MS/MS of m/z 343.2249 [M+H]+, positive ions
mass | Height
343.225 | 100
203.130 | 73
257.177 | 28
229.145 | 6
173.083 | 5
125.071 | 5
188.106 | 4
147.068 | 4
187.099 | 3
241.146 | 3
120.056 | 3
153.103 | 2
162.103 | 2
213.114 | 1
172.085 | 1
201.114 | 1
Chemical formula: C18H26N6O. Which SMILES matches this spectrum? c1cnc(N2CCC(N3CCNC3=O)CC2)c2cc(C(C)(C)C)nn12. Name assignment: 1-(1-{2-tert-butylpyrazolo[1,5-a]pyrazin-4-yl}piperidin-4-yl)imidazolidin-2-one. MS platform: Bruker timsTOF Pro 2. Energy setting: stepped 20/40/60 eV. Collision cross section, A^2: 187.4.
